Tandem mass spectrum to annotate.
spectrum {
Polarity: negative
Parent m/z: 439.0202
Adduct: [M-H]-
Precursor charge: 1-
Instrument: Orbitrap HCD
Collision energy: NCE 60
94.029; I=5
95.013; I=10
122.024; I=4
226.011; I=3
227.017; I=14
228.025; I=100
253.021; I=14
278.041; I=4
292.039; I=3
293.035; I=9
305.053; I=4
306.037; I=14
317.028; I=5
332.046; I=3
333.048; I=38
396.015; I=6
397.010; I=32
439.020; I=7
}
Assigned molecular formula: C16H10F6N2O4S. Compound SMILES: O=C1COc2ccc(S(=O)(=O)Nc3cc(C(F)(F)F)cc(C(F)(F)F)c3)cc2N1.
